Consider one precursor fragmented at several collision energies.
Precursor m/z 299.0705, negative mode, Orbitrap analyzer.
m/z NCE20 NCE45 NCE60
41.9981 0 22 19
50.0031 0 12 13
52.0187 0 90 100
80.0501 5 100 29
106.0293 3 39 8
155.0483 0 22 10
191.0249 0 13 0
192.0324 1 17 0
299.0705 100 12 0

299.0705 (C15H12ClN4O-) dominates at low energy and 52.0187 (C3H2N-) at high energy.
Question: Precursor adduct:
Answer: [M-H]-
Question: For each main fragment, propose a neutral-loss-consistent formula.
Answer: 155.0483 C9H5N3-, 106.0293 C6H4NO-, 80.0501 C5H6N-, 52.0187 C3H2N-, 50.0031 C3N-, 41.9981 CNO-
Question: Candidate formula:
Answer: C15H13ClN4O
Question: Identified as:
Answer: N-[1-(2-chlorophenyl)-1H-pyrazol-3-yl]-2-(1-cyanocyclopropyl)acetamide
Question: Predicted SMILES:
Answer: N#CC1(CC(=O)Nc2ccn(-c3ccccc3Cl)n2)CC1
